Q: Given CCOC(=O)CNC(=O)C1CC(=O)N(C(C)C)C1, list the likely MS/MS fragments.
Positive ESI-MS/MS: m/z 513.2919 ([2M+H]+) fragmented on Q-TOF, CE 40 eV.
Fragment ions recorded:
72.0812(30%) [C4H10N+]  84.0443(8%) [C4H6NO+]  104.0702(3%) [C4H10NO2+]  112.0405(2%) [C5H6NO2+]  140.0330(6%) [C6H6NO3+]  140.0368(2%)  141.0662(8%) [C6H9N2O2+]  169.0593(9%) [C7H9N2O3+]  169.0635(2%)  186.0765(17%) [C8H12NO4+]  215.1043(26%) [C9H15N2O4+]  257.1497(100%) [C12H21N2O4+]
